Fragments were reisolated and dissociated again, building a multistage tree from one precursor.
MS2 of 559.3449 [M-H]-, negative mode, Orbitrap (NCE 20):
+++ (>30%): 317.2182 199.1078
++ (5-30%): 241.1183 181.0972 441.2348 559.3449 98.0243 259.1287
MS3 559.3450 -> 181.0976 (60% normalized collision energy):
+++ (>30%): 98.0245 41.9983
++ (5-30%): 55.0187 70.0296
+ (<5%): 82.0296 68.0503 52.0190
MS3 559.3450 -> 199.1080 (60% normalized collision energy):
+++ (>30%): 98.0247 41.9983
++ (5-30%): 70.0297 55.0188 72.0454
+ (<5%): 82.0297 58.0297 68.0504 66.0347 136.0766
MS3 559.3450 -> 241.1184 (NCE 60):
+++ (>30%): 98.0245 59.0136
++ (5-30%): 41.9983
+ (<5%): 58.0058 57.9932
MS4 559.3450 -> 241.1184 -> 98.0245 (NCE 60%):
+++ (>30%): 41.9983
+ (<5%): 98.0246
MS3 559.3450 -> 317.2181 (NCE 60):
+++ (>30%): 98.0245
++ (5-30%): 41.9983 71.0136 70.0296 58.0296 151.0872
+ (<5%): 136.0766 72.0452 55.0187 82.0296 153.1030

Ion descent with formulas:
C25H47N6O8- -(C16H34N4O6)-> C9H13N2O2-
C25H47N6O8- -(C16H32N4O5)-> C9H15N2O3-
C25H47N6O8- -(C14H30N4O4)-> C11H17N2O4- -(C7H13NO2)-> C4H4NO2-
C25H47N6O8- -(C11H18N2O4)-> C14H29N4O4-
{"formula": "C25H48N6O8", "np_class": "Fatty acids / Fatty amides / N-acyl amines", "name": "deferoxamine", "smiles": "CC(=O)N(O)CCCCCNC(=O)CCC(=O)N(O)CCCCCNC(=O)CCC(=O)N(O)CCCCCN", "main_genus": "Streptomyces"}
